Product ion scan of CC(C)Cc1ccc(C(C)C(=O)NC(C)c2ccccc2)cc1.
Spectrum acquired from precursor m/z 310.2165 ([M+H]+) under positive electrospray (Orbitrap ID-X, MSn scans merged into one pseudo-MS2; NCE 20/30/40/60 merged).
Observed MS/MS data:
mz,intensity,formula
41.039,8,C3H5+
43.054,6,C3H7+
51.023,31,
57.070,17,C4H9+
77.038,21,C6H5+
79.054,21,C6H7+
91.054,17,C7H7+
95.049,25,
103.054,13,C8H7+
105.070,100,C8H9+
117.070,13,C9H9+
119.085,33,C9H11+
150.091,6,C9H12NO+
161.132,57,C12H17+
206.154,89,C13H20NO+
310.218,17,C21H28NO+
